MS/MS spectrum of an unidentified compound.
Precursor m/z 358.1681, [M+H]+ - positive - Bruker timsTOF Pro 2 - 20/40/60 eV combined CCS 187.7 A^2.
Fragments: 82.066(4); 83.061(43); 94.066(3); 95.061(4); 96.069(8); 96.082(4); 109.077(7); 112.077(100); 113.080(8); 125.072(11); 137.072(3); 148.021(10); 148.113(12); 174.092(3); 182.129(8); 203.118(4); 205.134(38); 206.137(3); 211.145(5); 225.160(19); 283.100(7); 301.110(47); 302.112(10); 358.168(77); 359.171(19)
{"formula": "C18H20FN5O2", "smiles": "CN1CCOC(CNC(=O)c2ccc(F)c(C#N)c2)C1c1cncn1C"}
